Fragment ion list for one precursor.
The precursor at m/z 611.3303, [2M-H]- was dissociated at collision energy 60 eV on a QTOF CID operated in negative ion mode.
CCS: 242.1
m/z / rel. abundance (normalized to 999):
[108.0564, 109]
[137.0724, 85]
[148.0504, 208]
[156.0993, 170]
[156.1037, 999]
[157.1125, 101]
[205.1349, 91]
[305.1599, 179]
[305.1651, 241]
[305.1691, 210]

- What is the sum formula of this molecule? C15H22N4O3
- Structure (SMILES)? O=C(O)CCC1CCCN(C(=O)Cn2cc(C3CC3)nn2)C1
